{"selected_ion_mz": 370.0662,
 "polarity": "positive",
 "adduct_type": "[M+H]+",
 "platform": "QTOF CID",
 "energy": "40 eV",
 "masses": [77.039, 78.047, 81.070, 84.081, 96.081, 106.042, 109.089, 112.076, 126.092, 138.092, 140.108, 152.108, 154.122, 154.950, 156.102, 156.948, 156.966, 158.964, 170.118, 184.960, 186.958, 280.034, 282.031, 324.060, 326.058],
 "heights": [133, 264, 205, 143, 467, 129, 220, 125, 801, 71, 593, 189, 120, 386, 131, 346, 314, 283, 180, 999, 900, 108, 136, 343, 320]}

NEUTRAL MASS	369.0576
PRECURSOR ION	C16H21BrNO4+
FORMULA	C16H20BrNO4
GROUPS	carboxylic acid; amide; benzene ring; piperidine; aryl bromide
SMILES	O=C(O)CCC1CCCN(C(=O)COc2cccc(Br)c2)C1
